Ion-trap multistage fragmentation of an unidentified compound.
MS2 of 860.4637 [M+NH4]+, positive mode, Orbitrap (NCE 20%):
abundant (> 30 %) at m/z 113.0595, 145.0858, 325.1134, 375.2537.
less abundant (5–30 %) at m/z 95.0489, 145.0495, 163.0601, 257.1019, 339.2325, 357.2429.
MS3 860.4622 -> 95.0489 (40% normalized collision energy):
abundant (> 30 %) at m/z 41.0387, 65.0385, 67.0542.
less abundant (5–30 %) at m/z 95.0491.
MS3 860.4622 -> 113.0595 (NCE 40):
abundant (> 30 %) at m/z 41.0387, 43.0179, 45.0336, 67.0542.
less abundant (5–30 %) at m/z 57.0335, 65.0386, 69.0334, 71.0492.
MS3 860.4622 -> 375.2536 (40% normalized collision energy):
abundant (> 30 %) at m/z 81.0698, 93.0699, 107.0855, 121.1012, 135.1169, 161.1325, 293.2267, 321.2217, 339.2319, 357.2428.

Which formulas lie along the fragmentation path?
C42H70NO17+ -(C36H63NO16)-> C6H7O+
C42H70NO17+ -(C36H61NO15)-> C6H9O2+
C42H70NO17+ -(C19H35NO13)-> C23H35O4+
Question: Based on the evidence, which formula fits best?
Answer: C42H66O17
Question: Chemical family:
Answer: Lipids and lipid-like molecules > Steroids and steroid derivatives > Steroid lactones
Question: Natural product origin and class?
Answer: Terpenoids; Steroids; Cardenolides
Question: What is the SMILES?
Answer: COC1CC(OC2CCC3(C)C(CCC4C3CCC3(C)C(C5=CC(=O)OC5)CCC43O)C2)OC(C)C1OC1OC(COC2OC(CO)C(O)C(O)C2O)C(O)C(O)C1O
Question: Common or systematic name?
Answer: Echujin
